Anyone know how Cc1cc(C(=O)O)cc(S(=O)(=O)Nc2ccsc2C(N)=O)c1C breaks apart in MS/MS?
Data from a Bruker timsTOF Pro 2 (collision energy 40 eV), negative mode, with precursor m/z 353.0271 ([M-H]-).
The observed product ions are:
96.9995[11.2]
98.0075[100.0]
141.0131[46.8]
143.9582[4.0]
148.0537[12.2]
151.0215[13.3]
160.9606[17.5]
161.9699[72.3]
168.0252[11.4]
169.0328[8.0]
202.0698[19.7]
266.0320[77.1]
310.0200[6.1]
353.0260[2.3]
Ion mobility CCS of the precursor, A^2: 175.9
